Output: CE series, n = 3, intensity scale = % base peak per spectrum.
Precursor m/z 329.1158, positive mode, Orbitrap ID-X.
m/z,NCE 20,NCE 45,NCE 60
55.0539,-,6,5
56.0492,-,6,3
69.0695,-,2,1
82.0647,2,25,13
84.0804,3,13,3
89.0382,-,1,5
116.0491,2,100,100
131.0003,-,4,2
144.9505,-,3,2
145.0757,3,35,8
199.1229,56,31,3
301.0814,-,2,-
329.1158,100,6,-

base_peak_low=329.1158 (C17H18ClN4O+); base_peak_high=116.0491 (C8H6N+)
adduct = [M+H]+
fragments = 199.1229 C13H15N2+; 145.0757 C9H9N2+; 116.0491 C8H6N+; 84.0804 C5H10N+; 82.0647 C5H8N+
formula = C17H17ClN4O
smiles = N#Cc1cccc(CN2CCC(Oc3ncc(Cl)cn3)CC2)c1
